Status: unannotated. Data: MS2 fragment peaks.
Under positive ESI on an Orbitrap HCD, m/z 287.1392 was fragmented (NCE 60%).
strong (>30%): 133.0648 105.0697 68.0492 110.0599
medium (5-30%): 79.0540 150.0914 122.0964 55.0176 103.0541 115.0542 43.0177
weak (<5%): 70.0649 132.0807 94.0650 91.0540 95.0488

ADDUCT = [M+H-H2O]+
FORMULA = C16H20N2O4
NAME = 2-(3,5-dimethyl-1,2-oxazol-4-yl)-N-[(4-hydroxy-4,5,6,7-tetrahydro-1-benzofuran-4-yl)methyl]acetamide
SMILES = C(C(=O)NCC1(O)CCCc2occc21)c1c(C)noc1C
